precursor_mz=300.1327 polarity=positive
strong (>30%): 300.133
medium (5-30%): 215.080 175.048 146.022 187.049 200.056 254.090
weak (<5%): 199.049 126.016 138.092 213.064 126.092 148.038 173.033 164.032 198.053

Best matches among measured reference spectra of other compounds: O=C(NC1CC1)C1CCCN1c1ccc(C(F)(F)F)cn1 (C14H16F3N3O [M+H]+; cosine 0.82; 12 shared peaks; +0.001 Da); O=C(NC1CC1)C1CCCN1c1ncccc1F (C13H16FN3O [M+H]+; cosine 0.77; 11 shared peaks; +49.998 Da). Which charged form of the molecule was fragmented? [M+H]+. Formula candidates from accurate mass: C11H26ClN3S2 (-0.8 ppm), C14H16F3N3O (+2.9 ppm), C17H15F2N3 (+6.8 ppm), C9H17N9OS (-7.5 ppm); 32 CHNOPSFCl formulas within 10 ppm. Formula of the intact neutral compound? C14H16F3N3O. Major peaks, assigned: 215.080 C10H10F3N2+; 175.048 C7H6F3N2+; 146.022 C6H3F3N+. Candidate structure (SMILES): C1CCC(=O)N1C1CCN(c2cc(C(F)(F)F)ccn2)C1. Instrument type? Bruker timsTOF Pro 2. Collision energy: stepped 20/40/60 eV. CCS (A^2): 163.2.
